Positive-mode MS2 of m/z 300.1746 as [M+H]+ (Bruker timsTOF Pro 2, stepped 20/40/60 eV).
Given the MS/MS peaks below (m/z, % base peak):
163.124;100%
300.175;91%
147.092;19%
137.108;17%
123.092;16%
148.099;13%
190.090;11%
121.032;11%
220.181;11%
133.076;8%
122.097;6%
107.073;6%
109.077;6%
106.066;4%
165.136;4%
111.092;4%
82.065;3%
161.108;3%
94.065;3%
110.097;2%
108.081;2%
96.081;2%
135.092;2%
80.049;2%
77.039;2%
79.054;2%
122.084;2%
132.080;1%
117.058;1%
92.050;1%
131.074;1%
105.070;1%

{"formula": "C14H25N3O2S", "groups": "sulfone, tertiary amine, pyrrolidine, pyrazole", "smiles": "Cc1nn(C)c(C)c1C1CCCN1CCCS(C)(=O)=O"}
